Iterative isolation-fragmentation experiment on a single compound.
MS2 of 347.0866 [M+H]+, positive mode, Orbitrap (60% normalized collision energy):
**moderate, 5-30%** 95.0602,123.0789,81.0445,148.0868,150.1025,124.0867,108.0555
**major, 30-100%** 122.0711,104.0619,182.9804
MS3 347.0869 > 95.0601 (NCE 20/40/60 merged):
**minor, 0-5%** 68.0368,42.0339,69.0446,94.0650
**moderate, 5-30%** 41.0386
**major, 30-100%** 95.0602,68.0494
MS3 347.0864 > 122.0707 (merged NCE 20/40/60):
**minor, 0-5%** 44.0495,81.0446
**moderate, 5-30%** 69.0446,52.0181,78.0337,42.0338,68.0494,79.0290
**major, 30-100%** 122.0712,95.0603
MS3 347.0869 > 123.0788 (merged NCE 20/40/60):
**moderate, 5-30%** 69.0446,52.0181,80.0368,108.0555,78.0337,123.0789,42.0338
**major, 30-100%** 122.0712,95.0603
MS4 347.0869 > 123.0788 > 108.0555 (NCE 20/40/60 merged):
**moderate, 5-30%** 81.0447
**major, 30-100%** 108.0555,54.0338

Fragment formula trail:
C16H20BrN4+ -(C11H13BrN2)-> C5H7N2+
C16H20BrN4+ -(C10H12BrN)-> C6H8N3+
C16H20BrN4+ -(C10H11BrN)-> C6H9N3+ -(CH3)-> C5H6N3+
FORMULA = C16H19BrN4
SMILES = Brc1ccc(CCN2CCN(c3ccncn3)CC2)cc1
